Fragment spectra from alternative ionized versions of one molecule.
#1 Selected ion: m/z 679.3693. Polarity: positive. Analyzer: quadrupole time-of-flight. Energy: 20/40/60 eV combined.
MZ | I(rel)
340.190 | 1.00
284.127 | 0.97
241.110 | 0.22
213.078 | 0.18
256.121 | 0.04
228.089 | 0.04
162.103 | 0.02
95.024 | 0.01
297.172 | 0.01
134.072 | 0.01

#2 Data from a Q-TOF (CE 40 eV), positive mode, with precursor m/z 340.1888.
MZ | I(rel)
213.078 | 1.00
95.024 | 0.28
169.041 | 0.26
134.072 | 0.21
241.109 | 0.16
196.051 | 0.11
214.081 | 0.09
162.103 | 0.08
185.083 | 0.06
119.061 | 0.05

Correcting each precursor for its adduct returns 339.1810 from 679.3693 as [2M+H]+, 339.1815 from 340.1888 as [M+H]+.
FORMULA: C17H21N7O
FRAGMENTS: from the [2M+H]+ precursor, 340.190 C17H22N7O+; 284.127 C13H14N7O+
SMILES: CCn1nnnc1-c1cccc(NC(=O)c2cnn(C(C)(C)C)c2)c1
NAME: 1-tert-butyl-N-[3-(1-ethyl-1H-1,2,3,4-tetrazol-5-yl)phenyl]-1H-pyrazole-4-carboxamide
